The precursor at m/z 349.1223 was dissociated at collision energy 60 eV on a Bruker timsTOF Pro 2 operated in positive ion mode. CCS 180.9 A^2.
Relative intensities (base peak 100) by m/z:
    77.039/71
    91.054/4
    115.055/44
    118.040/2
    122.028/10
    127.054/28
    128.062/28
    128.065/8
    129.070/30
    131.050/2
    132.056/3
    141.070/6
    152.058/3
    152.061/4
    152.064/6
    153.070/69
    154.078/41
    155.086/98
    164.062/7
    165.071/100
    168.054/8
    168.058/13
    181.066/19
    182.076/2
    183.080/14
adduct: [M+H]+
formula: C17H20N2O4S
smiles: S(C)(=O)(=O)N(C)CC(=O)NCc1ccccc1Oc1ccccc1
